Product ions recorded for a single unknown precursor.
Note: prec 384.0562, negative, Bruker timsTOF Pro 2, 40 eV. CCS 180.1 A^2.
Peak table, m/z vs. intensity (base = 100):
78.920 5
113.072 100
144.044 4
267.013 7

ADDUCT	[M+HCOO]-
FRAGMENTS	267.013 C11H12BrN2O-, 144.044 C9H6NO-, 113.072 C5H9N2O-, 78.920 Br-
FORMULA	C14H18BrN3O2
GROUPS	lactam; urea; benzene ring; aryl bromide
SMILES	CC(NC(=O)N1CCNC(=O)CC1)c1ccccc1Br
